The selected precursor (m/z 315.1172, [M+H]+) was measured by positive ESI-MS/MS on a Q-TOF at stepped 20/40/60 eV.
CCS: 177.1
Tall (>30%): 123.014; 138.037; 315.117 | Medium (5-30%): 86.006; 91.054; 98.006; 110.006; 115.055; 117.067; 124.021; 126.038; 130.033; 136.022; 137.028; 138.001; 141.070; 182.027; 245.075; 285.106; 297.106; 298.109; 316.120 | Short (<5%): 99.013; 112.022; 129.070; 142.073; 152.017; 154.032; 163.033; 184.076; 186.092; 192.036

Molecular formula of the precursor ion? C17H19N2O2S+. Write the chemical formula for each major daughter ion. 297.106 C17H17N2OS+, 182.027 C8H8NO2S+, 138.037 C7H8NS+, 138.001 C6H4NOS+, 136.022 C7H6NS+, 123.014 C6H5NS+, 115.055 C9H7+, 98.006 C4H4NS+. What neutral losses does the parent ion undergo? H2O (water) to 297.106. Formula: C17H18N2O2S. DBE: 10. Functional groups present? amide; benzene ring; thiazole. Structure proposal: O=C(NCC1Cc2ccccc21)c1cnc(C2CCCO2)s1.
